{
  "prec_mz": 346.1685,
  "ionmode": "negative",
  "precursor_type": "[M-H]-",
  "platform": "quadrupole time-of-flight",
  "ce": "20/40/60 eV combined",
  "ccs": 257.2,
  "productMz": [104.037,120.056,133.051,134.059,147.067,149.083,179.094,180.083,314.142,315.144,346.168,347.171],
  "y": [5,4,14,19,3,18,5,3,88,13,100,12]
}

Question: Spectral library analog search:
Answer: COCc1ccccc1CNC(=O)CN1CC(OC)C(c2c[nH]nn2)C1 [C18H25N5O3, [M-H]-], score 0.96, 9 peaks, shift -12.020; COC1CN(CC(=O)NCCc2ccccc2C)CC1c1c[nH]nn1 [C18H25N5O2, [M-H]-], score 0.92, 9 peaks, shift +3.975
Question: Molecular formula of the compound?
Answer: C17H22FN5O2
Question: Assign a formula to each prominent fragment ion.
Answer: 314.142 C16H17FN5O-; 179.094 C8H11N4O-; 149.083 C7H9N4-; 134.059 C8H8NO-; 133.051 C6H5N4-
Question: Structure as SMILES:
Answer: COC1CN(CC(=O)NCc2ccc(C)c(F)c2)CC1c1c[nH]nn1
